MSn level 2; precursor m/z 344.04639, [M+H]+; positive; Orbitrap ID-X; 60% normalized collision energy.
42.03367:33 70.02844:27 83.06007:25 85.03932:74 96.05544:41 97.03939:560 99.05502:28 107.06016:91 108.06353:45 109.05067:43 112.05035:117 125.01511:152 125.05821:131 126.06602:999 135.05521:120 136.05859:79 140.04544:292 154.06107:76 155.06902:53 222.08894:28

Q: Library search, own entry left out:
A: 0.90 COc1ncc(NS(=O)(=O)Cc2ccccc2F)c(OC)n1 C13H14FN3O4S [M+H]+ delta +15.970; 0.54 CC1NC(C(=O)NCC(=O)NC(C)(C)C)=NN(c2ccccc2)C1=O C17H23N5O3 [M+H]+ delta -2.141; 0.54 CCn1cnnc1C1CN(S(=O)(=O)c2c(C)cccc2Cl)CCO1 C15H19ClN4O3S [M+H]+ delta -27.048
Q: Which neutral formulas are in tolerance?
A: C19H6FN3O3 (-0.6 ppm), C13H14ClN3O4S (-0.7 ppm), C21H10ClNO2 (-2.6 ppm), C14H15ClNO5P (+4.3 ppm), C9H12F6NO4P (-5.0 ppm); 59 CHNOPSFCl formulas within 5 ppm
Q: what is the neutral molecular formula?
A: C13H14ClN3O4S
Q: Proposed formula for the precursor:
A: C13H15ClN3O4S+
Q: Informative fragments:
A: 125.01511 = chlorobenzyl
Q: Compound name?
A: 1-(3-chlorophenyl)-N-(2,4-dimethoxypyrimidin-5-yl)methanesulfonamide
Q: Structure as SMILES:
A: COc1ncc(NS(=O)(=O)Cc2cccc(Cl)c2)c(OC)n1
